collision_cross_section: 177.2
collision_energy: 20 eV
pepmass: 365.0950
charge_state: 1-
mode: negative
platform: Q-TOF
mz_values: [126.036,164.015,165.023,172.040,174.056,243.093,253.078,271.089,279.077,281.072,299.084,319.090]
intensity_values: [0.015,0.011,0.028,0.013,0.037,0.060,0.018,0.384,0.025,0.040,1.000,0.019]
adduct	[M+HCOO]-
neutral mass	320.0972
formula	C16H14F2N2O3
smiles	NC(=O)c1cccc(CNC(=O)COc2ccc(F)cc2F)c1
